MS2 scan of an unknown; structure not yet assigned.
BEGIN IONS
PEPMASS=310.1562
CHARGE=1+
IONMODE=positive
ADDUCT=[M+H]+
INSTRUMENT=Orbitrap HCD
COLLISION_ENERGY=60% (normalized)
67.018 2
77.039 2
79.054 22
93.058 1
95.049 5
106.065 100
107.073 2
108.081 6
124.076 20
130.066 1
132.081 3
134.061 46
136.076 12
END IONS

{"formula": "C18H19N3O2", "smiles": "Cc1ccc(C(=O)N2Cc3ccccc3CC2C(N)=O)c(C)n1"}
